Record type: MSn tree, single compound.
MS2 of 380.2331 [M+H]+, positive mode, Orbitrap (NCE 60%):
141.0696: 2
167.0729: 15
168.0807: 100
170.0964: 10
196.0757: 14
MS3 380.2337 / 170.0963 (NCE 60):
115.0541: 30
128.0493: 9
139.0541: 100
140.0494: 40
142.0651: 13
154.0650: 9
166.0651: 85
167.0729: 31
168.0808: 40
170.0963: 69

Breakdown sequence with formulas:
C23H30N3O2+, minus C11H18N2O2 gives C12H12N+
1. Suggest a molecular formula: C23H29N3O2
2. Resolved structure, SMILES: CC(C)C(=O)NCC1CCCN(C(=O)c2c3c(nc4ccccc24)CCC3)C1
